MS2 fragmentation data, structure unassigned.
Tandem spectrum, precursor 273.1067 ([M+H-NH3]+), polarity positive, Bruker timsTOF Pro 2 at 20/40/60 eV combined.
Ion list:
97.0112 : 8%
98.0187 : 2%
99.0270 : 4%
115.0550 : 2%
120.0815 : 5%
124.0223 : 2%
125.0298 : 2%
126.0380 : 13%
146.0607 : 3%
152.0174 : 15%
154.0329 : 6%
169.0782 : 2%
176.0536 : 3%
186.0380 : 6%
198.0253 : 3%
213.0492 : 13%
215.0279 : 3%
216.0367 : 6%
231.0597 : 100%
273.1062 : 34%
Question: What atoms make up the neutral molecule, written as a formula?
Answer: C15H19N3OS
Question: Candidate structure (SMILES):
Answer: Cc1cc(CN)cc(NC(=O)c2ncsc2C(C)C)c1
Question: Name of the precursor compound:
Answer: N-[3-(aminomethyl)-5-methylphenyl]-5-(propan-2-yl)-1,3-thiazole-4-carboxamide
